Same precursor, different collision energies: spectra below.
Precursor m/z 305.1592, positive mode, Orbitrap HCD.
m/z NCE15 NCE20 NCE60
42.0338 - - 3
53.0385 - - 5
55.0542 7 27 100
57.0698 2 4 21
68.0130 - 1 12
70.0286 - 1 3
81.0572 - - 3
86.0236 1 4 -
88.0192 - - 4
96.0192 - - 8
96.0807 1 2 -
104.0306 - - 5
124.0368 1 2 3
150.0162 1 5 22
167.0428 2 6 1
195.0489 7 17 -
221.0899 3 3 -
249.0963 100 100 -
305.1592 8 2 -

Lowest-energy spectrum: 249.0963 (C9H12F3N4O+) on top. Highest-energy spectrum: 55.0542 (C4H7+) on top.
{"adduct": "[M+H]+", "formula": "C13H19F3N4O", "smiles": "CC(C)(C)n1cc(C(=O)N(CC(F)(F)F)C2CCC2)nn1", "name": "1-tert-butyl-N-cyclobutyl-N-(2,2,2-trifluoroethyl)-1H-1,2,3-triazole-4-carboxamide"}
